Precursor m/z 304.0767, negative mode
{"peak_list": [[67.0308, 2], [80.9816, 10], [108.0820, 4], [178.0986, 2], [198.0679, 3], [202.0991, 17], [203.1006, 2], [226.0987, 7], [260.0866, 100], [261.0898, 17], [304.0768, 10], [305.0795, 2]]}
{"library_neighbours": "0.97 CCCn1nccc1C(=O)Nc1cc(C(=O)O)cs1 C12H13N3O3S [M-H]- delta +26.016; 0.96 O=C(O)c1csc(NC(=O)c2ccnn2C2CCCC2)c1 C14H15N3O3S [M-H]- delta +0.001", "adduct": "[M-H]-", "candidate_formulas": "C14H15N3O3S (+1.8 ppm), C9H15F4N3O2S (+6.1 ppm), C16H13F2NO3 (-7.8 ppm); 52 CHNOPSFCl formulas within 10 ppm", "formula": "C14H15N3O3S", "fragments": "260.0866 C13H14N3OS-, 80.9816 C4HS-", "groups": "carboxylic acid; amide; thiophene; pyrazole", "smiles": "O=C(O)c1csc(NC(=O)c2ccnn2CC2CCC2)c1", "instrument": "Bruker timsTOF Pro 2", "collision_energy": "stepped 20/40/60 eV", "ccs": "171.0"}
